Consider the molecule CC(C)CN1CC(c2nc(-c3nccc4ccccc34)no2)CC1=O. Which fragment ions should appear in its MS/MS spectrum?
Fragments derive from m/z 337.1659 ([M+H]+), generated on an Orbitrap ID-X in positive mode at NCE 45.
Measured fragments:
strong (>30%): 84.044 170.071
medium (5-30%): 57.070 86.096 140.107 146.060 224.082
weak (<5%): 128.049
